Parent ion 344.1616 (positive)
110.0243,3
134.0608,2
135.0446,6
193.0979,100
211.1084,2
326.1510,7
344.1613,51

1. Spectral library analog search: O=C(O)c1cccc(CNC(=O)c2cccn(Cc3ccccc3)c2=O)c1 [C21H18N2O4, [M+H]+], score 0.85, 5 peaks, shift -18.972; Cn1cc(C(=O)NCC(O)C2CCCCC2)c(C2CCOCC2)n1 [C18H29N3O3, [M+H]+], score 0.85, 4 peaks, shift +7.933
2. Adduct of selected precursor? [M+H]+
3. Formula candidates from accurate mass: C18H21N3O4 (+3.3 ppm), C9H26N7O3PS (-3.6 ppm), C15H25ClF3NO2 (+5.0 ppm), C13H21F4N3O3 (+7.0 ppm), C13H30ClN3OS2 (+7.1 ppm); 50 CHNOPSFCl formulas within 10 ppm
4. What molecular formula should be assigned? C18H21N3O4
5. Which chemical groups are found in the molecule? carboxylic acid, amide, benzene ring, pyrimidine
6. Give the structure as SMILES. C(C)(C)(C)c1nc(C)c(C(=O)NCc2ccc(C(=O)O)cc2)c(=O)[nH]1
7. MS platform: Bruker timsTOF Pro 2
8. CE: 20 eV
9. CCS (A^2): 193.3
